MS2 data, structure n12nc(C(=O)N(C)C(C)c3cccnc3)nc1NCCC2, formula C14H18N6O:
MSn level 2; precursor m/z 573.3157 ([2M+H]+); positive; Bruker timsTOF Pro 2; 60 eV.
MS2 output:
high:
151.0619 [C6H7N4O+],182.1043 [C7H12N5O+]
mid:
106.0653 [C7H8N+],164.0934 [C7H10N5+]
Collision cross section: 226.6
